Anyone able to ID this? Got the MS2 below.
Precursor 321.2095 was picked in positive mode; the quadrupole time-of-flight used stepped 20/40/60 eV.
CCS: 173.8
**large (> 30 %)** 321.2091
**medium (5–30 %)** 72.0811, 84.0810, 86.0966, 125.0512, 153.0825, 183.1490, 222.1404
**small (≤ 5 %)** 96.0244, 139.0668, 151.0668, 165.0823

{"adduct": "[M+H]+", "neutral_mass": "320.2012", "precursor_ion": "C17H26FN4O+", "fragments": "222.1404 C12H17FN3+, 183.1490 C10H19N2O+, 153.0825 C8H10FN2+, 125.0512 C6H6FN2+, 96.0244 C5H3FN+, 86.0966 C5H12N+, 84.0810 C5H10N+, 72.0811 C4H10N+", "formula": "C17H25FN4O", "rdbe": "7", "groups": "lactam, tertiary amine, aniline nitrogen, pyridine, aryl fluoride", "smiles": "CC(C)N1CCC(N2CCCN(c3cncc(F)c3)CC2)C1=O"}
